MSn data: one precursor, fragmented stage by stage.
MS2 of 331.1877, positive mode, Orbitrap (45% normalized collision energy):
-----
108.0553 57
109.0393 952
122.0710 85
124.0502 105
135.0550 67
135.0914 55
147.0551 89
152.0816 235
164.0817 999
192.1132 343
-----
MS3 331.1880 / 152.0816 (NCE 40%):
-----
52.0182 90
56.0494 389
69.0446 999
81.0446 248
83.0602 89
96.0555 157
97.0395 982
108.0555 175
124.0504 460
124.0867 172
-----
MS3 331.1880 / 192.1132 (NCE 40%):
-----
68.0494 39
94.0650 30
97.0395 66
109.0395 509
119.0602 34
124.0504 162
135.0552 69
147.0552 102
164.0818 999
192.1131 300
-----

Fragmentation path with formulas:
C16H23N6O2+, minus C9H13N3O gives C7H10N3O+
C16H23N6O2+, minus C6H9N3O gives C10H14N3O+
Adduct: [M+H]+
Formula: C16H22N6O2
Smiles: CCOc1nccnc1N1CCC(N(C)C(=O)c2ccnn2C)C1
Name: N~5~-[1-(3-ETHOXY-2-PYRAZINYL)TETRAHYDRO-1H-PYRROL-3-YL]-N~5~,1-DIMETHYL-1H-PYRAZOLE-5-CARBOXAMIDE
